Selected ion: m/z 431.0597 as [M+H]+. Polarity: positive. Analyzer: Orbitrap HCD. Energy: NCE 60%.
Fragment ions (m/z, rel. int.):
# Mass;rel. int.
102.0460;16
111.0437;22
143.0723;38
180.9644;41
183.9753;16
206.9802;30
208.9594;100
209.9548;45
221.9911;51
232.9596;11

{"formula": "C20H19BrN2O4", "rdbe": "12", "groups": "ester, urea, benzene ring, aryl bromide", "smiles": "CC1=C(C(=O)OCCOc2ccccc2)C(c2ccc(Br)cc2)NC(=O)N1"}
